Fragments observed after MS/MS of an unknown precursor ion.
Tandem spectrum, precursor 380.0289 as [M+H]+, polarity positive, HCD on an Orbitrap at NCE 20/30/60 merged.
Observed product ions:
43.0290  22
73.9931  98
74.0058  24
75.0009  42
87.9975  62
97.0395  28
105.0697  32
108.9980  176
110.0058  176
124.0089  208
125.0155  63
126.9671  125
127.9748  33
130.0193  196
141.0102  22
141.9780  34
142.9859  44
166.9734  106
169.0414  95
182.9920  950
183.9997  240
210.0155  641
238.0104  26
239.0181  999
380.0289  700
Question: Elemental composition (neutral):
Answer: C16H14ClN3O2S2
Question: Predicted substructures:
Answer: amide, benzene ring, thiophene, aryl chloride
Question: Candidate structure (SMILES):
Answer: Cc1cc(Cl)ccc1OC(C)C(=O)Nc1nnc(-c2cccs2)s1
